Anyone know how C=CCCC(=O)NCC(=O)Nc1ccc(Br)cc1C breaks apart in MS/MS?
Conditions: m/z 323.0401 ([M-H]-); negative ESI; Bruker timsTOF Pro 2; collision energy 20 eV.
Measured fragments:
* 78.919  20 (Br-)
* 138.056  76 (C7H8NO2-)
* 183.976  149 (C7H7BrN-)
* 240.998  999 (C9H10BrN2O-)
* 323.040  365 (C14H16BrN2O2-)
